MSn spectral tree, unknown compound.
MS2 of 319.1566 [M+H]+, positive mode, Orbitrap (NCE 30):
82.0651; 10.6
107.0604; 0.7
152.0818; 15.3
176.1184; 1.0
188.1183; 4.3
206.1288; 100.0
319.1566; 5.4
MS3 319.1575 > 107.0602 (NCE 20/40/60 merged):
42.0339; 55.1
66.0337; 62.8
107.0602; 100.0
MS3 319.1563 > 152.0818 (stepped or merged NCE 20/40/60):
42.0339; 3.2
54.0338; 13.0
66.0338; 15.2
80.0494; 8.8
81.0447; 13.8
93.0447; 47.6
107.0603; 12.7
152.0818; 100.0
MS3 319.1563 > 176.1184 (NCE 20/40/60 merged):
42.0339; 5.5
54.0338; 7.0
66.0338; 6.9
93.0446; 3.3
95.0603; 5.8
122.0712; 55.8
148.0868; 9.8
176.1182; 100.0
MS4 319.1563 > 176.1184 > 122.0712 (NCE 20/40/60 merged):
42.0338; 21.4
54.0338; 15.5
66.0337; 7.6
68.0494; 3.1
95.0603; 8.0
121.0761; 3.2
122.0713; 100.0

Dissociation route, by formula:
C16H20FN4O2+ -(C10H13FN2O2)-> C6H7N2+
C16H20FN4O2+ -(C9H10FNO)-> C7H10N3O+
C16H20FN4O2+ -(C6H6FNO2)-> C10H14N3+ -(C4H6)-> C6H8N3+
Question: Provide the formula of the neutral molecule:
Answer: C16H19FN4O2
Question: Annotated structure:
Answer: Cc1cc(N2CCC(Oc3ncccc3F)CC2)nc(CO)n1
